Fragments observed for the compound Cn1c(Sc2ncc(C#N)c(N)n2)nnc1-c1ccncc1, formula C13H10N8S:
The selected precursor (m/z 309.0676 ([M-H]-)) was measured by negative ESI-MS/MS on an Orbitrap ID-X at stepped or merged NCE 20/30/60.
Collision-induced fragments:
<MZ>57.975 65.015 66.010 90.010 91.030 92.025 103.018 117.021 159.068 160.063 176.016 191.040 250.084 309.067</MZ>
<y>66 2 2 11 2 4 4 22 14 4 6 34 46 100</y>
